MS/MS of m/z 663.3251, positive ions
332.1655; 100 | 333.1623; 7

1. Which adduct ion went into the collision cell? [2M+H]+
2. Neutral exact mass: 331.1584
3. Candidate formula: C19H22FNO3
4. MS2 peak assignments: 332.1655 C19H23FNO3+
5. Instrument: Bruker timsTOF Pro 2
6. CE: 20 eV
7. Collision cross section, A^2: 257.2
